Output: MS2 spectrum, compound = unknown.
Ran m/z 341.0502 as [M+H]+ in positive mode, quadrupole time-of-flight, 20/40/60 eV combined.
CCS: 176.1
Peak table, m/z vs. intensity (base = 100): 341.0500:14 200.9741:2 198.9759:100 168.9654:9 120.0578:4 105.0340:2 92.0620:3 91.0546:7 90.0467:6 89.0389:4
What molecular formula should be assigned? C14H17BrN2O3. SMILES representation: COc1cc(Br)cc(CNC(=O)C2(C)CCNC2=O)c1.
